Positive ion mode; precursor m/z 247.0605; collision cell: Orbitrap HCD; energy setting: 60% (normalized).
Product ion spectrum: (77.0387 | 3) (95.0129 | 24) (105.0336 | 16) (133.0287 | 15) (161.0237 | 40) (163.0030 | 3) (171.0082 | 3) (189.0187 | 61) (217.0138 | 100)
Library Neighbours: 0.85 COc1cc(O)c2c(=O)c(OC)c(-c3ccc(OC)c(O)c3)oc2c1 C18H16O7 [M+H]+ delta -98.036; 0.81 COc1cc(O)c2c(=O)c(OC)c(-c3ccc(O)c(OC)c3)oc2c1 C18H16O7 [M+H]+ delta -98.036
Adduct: [M+H]+
Neutral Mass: 246.0528
Candidate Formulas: C9H6F4N4 (+1.5 ppm), C13H10O5 (+1.6 ppm), C14H14S2 (-1.9 ppm), C7H3FN10 (+2.5 ppm); 12 CHNOPSFCl formulas within 5 ppm
Formula: C13H10O5
Fragments: 217.0138 C11H5O5+; 189.0187 C10H5O4+; 77.0387 C6H5+
Np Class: Shikimates and Phenylpropanoids / Coumarins
Smiles: COc1c2ccoc2c(OC)c2oc(=O)ccc12
Name: Isopimpinellin
Reported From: Apium graveolens, Toddalia asiatica, Ruta graveolens, among others
